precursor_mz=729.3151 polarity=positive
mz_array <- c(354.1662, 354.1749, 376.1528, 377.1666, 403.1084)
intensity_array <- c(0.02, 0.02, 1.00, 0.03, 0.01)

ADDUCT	[2M+Na]+
NEUTRAL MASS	353.1627
FORMULA	C21H23NO4
INSTRUMENT	Bruker timsTOF Pro 2
COLLISION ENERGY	20 eV
CCS	249.0
